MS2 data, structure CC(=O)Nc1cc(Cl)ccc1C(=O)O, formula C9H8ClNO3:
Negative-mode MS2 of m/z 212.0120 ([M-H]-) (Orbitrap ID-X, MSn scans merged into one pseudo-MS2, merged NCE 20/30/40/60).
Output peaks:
90.035[0.02]|126.011[1.00]|132.045[0.13]|168.022[0.73]|170.001[0.08]|212.011[0.22]
